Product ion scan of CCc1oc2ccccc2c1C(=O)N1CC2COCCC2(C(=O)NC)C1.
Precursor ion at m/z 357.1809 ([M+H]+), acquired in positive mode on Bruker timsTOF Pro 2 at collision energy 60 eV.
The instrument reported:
91.0544: 15 | 102.0467: 17 | 115.0546: 44 | 117.0703: 42 | 127.0547: 11 | 130.0416: 37 | 144.0571: 4 | 145.0652: 14 | 158.0366: 29 | 173.0602: 100
Ion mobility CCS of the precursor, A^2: 184.7
